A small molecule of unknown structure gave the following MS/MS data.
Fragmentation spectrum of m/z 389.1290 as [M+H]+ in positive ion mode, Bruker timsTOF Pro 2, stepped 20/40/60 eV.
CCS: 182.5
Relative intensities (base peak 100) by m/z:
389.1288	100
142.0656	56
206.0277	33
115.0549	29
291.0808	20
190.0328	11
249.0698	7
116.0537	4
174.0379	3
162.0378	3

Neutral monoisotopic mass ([M+H]+): 389.1290 - 1.0073 = 388.1217 Da
Mass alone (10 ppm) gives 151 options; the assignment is C18H20N4O4S, error +3.1 ppm, RDBE 11.
Here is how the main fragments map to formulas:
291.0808 C14H15N2O3S+, loss of C4H6N2O
249.0698 C12H13N2O2S+, loss of C6H8N2O2
206.0277 C10H8NO2S+, loss of C8H13N3O2
190.0328 C10H8NOS+, loss of C8H13N3O3
142.0656 C10H8N+, loss of C8H13N3O4S
The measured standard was 8-{[2-(5-ethyl-1,3,4-oxadiazol-2-yl)morpholin-4-yl]sulfonyl}-3-methylquinoline (C18H20N4O4S), SMILES CCc1nnc(C2CN(S(=O)(=O)c3cccc4cc(C)cnc34)CCO2)o1.
